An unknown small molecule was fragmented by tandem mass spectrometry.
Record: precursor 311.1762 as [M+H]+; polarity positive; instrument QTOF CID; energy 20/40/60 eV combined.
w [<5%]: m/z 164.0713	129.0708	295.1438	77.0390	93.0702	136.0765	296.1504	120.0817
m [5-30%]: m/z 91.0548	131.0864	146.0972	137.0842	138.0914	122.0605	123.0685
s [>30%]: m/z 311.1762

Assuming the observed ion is [M+H]+, M is 311.1762 - 1.0073 = 310.1689 Da.
Formula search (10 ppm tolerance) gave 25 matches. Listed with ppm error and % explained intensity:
C12H22N8S +0.4 ppm, 96%
C19H22N2O2 +2.6 ppm, 100%
C14H23ClN6 +5.3 ppm, 100%
C12H19FN8O +7.5 ppm, 100%
Candidates C19H22N2O2 and C14H23ClN6 share identical fragment coverage; final call C19H22N2O2 (+2.6 ppm, RDBE 10).
Given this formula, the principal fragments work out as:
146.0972 C10H12N+, loss of C9H11NO2
138.0914 C8H12NO+, loss of C11H11NO
137.0842 C8H11NO+, loss of C11H12NO
131.0864 C10H11+, loss of C9H12N2O2
123.0685 C7H9NO+, loss of C12H14NO
122.0605 C7H8NO+, loss of C12H15NO
91.0548 C7H7+, loss of C12H16N2O2; benzyl/tropylium
Structural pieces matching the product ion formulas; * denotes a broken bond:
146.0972 *N1CCC(c2ccccc2)C1
138.0914 *c1cc(O)nc(C(C)C)c1
137.0842 *c1cc(O)nc(C(C)C)c1
131.0864 *CCC(C*)c1ccccc1
The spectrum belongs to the C19H22N2O2 compound CC(C)c1cc(C(=O)N2CCC(c3ccccc3)C2)cc(O)n1.
